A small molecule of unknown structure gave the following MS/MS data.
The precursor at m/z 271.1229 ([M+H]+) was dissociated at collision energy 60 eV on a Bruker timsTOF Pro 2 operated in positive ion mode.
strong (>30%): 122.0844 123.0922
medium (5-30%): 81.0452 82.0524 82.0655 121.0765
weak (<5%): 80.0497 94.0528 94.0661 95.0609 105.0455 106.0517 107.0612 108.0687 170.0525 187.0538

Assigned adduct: [M+H]+. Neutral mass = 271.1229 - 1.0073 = 270.1156 Da.
Of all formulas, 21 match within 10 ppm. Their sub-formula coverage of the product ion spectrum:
C19H14N2 -0.3 ppm, 99%
C9H12F2N8 +1.2 ppm, 100%
C11H18N4O2S +2.1 ppm, 100%
Fragments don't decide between C11H18N4O2S and C9H12F2N8 here. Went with C11H18N4O2S (+2.1 ppm, RDBE 5).
Diagnostic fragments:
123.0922 C7H11N2+, loss of C4H8N2O2S
122.0844 C7H10N2+, loss of C4H9N2O2S
121.0765 C7H9N2+, loss of C4H10N2O2S
82.0524 C4H6N2+, loss of C7H13N2O2S
81.0452 C4H5N2+, loss of C7H14N2O2S
Substructures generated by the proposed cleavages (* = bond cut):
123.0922 *c1cn2c(n1)CCCC2
122.0844 *c1cn2c(n1)CCCC2
121.0765 *c1cn2c(n1)CCCC2
The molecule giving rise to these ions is NC1CCN(S(=O)(=O)c2cn3c(n2)CCCC3)C1 (C11H18N4O2S).
